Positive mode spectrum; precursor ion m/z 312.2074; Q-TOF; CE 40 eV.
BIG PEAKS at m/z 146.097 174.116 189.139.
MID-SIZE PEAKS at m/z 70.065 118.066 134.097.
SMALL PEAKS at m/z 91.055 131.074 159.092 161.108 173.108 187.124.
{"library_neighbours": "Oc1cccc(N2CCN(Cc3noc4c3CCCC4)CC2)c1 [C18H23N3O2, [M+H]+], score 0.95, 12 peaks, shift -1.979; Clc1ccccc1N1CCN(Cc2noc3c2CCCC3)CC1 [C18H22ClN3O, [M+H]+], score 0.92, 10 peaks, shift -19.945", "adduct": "[M+H]+", "formula": "C19H25N3O", "precursor_ion": "C19H26N3O+", "smiles": "C1CN(Cc2noc3c2CCCC3)CCN1c1cccc(C)c1"}
